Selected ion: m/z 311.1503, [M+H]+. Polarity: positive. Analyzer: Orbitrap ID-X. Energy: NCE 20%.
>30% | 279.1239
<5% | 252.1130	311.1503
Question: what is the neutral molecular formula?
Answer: C17H18N4O2
Question: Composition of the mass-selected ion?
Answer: C17H19N4O2+
Question: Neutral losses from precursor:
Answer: CH4O (methanol) to 279.1239
Question: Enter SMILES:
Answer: COc1ccccc1C(CNc1ncnc2cnccc12)OC
Question: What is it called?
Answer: N-[2-Methoxy-2-(2-methoxyphenyl)ethyl]pyrido[3,4-d]pyrimidin-4-amine
